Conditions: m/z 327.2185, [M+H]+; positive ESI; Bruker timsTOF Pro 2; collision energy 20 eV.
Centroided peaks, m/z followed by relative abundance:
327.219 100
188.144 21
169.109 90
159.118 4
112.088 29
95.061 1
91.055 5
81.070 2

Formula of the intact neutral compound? C19H26N4O. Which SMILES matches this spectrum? Cc1n[nH]c(C)c1NC(=O)CNC1CCCC1Cc1ccccc1.
